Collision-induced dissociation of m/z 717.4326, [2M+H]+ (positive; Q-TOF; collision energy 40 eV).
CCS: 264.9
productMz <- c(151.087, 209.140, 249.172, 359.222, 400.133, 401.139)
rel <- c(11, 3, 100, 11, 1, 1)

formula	C18H26N6O2
fragments	249.172 C13H21N4O+, 209.140 C10H17N4O+, 151.087 C8H11N2O+
smiles	Cc1n[nH]c(C(C)C)c1C(=O)N1CCN(C)C(c2nc(C3CC3)no2)C1
